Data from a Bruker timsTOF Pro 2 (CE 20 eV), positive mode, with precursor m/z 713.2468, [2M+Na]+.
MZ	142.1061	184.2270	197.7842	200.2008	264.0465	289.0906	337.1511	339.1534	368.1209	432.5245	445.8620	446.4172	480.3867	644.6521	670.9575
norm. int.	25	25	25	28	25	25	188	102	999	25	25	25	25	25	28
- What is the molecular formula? C15H18F3N3O3
- Top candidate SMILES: COC1CCCCN(CC(=O)Nc2ccc(C(F)(F)F)nc2)C1=O
